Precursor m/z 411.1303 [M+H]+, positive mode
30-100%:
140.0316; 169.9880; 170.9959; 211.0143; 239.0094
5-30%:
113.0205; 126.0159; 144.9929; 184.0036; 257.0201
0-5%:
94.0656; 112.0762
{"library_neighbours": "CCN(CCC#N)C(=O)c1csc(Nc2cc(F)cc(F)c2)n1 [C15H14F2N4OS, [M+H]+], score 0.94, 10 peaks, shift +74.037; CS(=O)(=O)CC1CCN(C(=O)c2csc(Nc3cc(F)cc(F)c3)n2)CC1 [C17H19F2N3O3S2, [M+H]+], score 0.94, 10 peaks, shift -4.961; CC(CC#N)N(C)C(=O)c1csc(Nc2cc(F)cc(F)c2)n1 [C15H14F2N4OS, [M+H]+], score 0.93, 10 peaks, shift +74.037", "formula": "C18H20F2N4O3S", "fragments": "239.0094 C10H5F2N2OS+, 126.0159 C6H2F2N+, 113.0205 C6H3F2+, 112.0762 C6H10NO+, 94.0656 C6H8N+", "smiles": "O=C(NCCO)C1CCN(C(=O)c2csc(Nc3cc(F)cc(F)c3)n2)CC1", "name": "1-{2-[(3,5-difluorophenyl)amino]-1,3-thiazole-4-carbonyl}-N-(2-hydroxyethyl)piperidine-4-carboxamide", "instrument": "Bruker timsTOF Pro 2", "collision_energy": "60 eV", "ccs": "188.6"}
